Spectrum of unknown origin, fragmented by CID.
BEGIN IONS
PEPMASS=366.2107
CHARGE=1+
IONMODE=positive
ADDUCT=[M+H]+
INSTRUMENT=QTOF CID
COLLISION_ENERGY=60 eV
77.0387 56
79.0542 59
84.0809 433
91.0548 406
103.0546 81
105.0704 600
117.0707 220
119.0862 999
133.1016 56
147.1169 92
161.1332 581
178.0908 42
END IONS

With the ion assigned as [M+H]+, the free molecule has mass 366.2107 - 1.0073 = 365.2034.
33 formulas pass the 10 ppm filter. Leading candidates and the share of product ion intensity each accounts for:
C20H29ClFN3 +0.1 ppm, 100%
C18H25F2N5O +1.9 ppm, 100%
C20H31NO3S +2.6 ppm, 100%
C21H24FN5 +5.1 ppm, 100%
Equal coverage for C20H31NO3S and C21H24FN5 in the MS/MS; the formula we report is C20H31NO3S (+2.6 ppm, RDBE 6).
My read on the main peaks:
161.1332 C12H17+, loss of C8H15NO3S
147.1169 C11H15+, loss of C9H17NO3S
119.0862 C9H11+, loss of C11H21NO3S
117.0707 C9H9+, loss of C11H23NO3S
105.0704 C8H9+, loss of C12H23NO3S
103.0546 C8H7+, loss of C12H25NO3S
91.0548 C7H7+, loss of C13H25NO3S; benzyl/tropylium
84.0809 C5H10N+, loss of C15H22O3S; tetrahydropyridinium (piperidine type)
79.0542 C6H7+, loss of C14H25NO3S
Give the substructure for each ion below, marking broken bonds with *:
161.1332 *C(C)c1cccc(CC(C)C)c1
105.0704 *c1cccc(C(*)C)c1
103.0546 *c1cccc(C(*)C)c1
91.0548 *Cc1cccc(*)c1
Formula C20H31NO3S - structure CCS(=O)(=O)C1CCN(C(=O)C(C)c2cccc(CC(C)C)c2)CC1.
